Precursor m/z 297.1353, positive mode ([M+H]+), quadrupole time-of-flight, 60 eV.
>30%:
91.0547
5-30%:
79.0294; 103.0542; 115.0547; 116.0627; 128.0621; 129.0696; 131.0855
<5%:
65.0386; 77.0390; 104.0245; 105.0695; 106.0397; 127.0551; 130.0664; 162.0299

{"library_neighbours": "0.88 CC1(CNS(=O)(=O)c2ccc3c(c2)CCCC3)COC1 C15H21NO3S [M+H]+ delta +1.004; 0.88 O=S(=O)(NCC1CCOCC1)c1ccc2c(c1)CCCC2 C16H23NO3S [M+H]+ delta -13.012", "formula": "C16H16N4O2", "fragments": "131.0855 C10H11+; 129.0696 C10H9+; 128.0621 C10H8+; 116.0627 C9H8+; 115.0547 C9H7+; 103.0542 C8H7+; 91.0547 C7H7+; 79.0294 C4H3N2+", "smiles": "NC(=O)c1nccnc1C(=O)N1CCC(c2ccccc2)C1"}
